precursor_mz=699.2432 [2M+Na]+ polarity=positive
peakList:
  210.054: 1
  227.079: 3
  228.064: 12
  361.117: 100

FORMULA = C19H18N2O4
FRAGMENTS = 361.117 C19H18N2NaO4+; 228.064 C11H11NNaO3+; 227.079 C11H12N2NaO2+
SMILES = CC(=O)N1c2ccccc2CC1C(=O)NC(C(=O)O)c1ccccc1
NAME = 2-{[(2S)-1-acetyl-2,3-dihydro-1H-indol-2-yl]formamido}-2-phenylacetic acid
INSTRUMENT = Bruker timsTOF Pro 2
COLLISION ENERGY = stepped 20/40/60 eV
CCS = 262.6
